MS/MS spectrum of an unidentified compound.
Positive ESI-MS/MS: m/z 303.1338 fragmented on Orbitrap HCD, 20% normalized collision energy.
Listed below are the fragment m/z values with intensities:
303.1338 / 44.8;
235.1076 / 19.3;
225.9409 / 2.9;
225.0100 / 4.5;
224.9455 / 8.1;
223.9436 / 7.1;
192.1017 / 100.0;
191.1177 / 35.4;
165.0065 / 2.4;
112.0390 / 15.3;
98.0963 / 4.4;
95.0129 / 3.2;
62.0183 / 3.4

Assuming [M+H]+, what neutral mass results? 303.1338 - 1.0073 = 302.1265 Da.
Formula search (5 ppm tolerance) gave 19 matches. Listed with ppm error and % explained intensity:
C16H18N2O4 -0.4 ppm, 86%
C11H19ClN6O2 +2.4 ppm, 86%
C10H19N6O3P +3.0 ppm, 86%
C9H15FN8O3 +4.7 ppm, 86%
Equal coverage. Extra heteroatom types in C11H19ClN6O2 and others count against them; C16H18N2O4 stands (-0.4 ppm, RDBE 9).
Explained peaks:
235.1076 C12H15N2O3+, loss of C4H4O
192.1017 C11H14NO2+, loss of C5H5NO2
191.1177 C11H15N2O+, loss of C5H4O3
112.0390 C5H6NO2+, loss of C11H13NO2
98.0963 C6H12N+, loss of C10H7NO4
In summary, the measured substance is O=C(NC1CCCCC1NC(=O)c1ccco1)c1ccco1, of composition C16H18N2O4.
